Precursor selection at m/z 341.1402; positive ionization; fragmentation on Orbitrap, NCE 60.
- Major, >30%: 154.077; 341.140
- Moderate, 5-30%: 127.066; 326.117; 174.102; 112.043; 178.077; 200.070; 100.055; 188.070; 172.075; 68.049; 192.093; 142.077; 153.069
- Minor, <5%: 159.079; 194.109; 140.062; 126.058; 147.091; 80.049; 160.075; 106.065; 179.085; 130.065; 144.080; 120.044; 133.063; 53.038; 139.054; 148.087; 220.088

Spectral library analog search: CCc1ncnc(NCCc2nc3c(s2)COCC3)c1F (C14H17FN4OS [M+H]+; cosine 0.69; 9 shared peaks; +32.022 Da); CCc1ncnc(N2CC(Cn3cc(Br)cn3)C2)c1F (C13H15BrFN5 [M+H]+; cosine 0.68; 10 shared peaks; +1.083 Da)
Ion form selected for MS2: [M+H]+
Which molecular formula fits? C18H17FN4O2
Formula, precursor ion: C18H18FN4O2+
Main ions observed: 326.117 C17H15FN4O2+; 200.070 C12H10NO2+; 188.070 C11H10NO2+; 178.077 C9H9FN3+; 174.102 C10H12N3+; 154.077 C7H9FN3+; 127.066 C6H8FN2+; 112.043 C5H5FN2+
Annotated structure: CCc1ncnc(N2CC3C(=O)N(c4ccccc4)C(=O)C3C2)c1F
